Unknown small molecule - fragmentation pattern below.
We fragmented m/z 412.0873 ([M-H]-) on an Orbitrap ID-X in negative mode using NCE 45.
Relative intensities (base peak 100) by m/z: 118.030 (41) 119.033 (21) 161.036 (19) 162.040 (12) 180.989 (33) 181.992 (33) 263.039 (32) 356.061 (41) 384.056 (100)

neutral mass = 413.0933
neutral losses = C2H4 (ethylene) to 384.056
formula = C21H19NO6S
groups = methoxy; aniline nitrogen; sulfonamide; benzene ring
smiles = COc1ccccc1Oc1ccc(S(=O)(=O)Nc2ccc3c(c2)OCCO3)cc1
